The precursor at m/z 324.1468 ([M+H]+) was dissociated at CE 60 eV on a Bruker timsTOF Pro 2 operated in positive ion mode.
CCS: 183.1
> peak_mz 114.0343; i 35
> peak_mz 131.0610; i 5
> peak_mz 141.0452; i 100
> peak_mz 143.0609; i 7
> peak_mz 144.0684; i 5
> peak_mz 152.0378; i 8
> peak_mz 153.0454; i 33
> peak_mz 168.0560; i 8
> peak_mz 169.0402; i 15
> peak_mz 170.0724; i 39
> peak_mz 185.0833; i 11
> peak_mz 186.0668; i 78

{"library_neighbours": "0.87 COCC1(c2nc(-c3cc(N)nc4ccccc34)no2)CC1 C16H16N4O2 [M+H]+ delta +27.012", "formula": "C17H17N5O2", "smiles": "CCN1CC(c2nc(-c3cc(N)nc4ccccc34)no2)CC1=O"}
